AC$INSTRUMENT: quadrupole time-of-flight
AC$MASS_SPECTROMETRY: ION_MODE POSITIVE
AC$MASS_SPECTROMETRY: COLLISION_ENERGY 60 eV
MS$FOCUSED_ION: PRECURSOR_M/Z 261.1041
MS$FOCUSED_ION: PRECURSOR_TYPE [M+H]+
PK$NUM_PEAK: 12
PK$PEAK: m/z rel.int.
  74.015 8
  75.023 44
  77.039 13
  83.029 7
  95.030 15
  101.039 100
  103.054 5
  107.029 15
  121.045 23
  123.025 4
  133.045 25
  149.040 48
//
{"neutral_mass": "260.0961", "formula": "C14H13FN2O2", "fragments": "149.040 C9H6FO+, 133.045 C9H6F+, 121.045 C8H6F+, 107.029 C7H4F+, 101.039 C8H5+, 95.030 C6H4F+, 75.023 C6H3+, 74.015 C6H2+", "smiles": "CC(C#N)CNC(=O)C1=Cc2cc(F)ccc2OC1"}
